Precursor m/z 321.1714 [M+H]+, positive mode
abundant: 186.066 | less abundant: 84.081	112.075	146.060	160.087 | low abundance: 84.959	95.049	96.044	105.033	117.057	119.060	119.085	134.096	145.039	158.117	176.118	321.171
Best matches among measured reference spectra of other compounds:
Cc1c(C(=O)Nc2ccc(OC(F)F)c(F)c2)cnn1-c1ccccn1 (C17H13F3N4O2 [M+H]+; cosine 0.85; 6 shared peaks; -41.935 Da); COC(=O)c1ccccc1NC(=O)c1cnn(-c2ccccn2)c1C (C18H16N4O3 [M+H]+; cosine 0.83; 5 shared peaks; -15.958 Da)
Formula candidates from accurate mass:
C11H22ClFN8 (+0.4 ppm), C19H20N4O (+1.3 ppm), C11H21F5N4O (+1.8 ppm), C17H25N2O2P (-3.9 ppm), C18H25ClN2O (-4.4 ppm); 14 CHNOPSFCl formulas within 5 ppm
Suggest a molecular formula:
C19H20N4O
Structure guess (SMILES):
Cc1cc(C)c(NC(=O)c2cnn(-c3ccccn3)c2C)c(C)c1
MS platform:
Orbitrap ID-X
CE:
NCE 45%
